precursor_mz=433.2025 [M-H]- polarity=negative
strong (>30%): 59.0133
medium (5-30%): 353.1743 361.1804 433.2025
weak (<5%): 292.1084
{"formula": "C24H31FO6", "class": "Lipids and lipid-like molecules > Steroids and steroid derivatives > Pregnane steroids", "smiles": "CC(=O)OCC(=O)C1(O)C(C)CC2C3CCC4=CC(=O)C=CC4(C)C3(F)C(O)CC21C", "name": "Dexamethasone acetate", "instrument": "Orbitrap ID-X", "collision_energy": "stepped or merged NCE 15/20/60"}
